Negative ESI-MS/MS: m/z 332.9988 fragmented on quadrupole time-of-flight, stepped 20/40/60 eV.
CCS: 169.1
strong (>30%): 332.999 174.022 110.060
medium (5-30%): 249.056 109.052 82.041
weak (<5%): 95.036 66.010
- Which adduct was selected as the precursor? [M-H]-
- Proposed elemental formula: C11H12Cl2N4O2S
- Translate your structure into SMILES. Cc1nc(NS(=O)(=O)Cc2c(Cl)cccc2Cl)n(C)n1
